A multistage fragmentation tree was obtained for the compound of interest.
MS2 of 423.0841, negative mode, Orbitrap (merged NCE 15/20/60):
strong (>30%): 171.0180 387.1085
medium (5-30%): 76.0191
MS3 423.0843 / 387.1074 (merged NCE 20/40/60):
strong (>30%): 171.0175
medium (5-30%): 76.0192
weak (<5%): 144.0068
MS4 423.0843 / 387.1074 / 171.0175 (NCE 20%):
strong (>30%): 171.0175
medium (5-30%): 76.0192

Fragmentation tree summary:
C19H15ClF3N4O2-, minus ClH gives C19H14F3N4O2-, minus C12H12N2O2 gives C7H2F3N2-
Adduct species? [M+Cl]-. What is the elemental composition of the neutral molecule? C19H15F3N4O2. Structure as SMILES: N#Cc1cc(C(=O)Nc2cccc(CN3CCCC3=O)c2)cnc1C(F)(F)F.
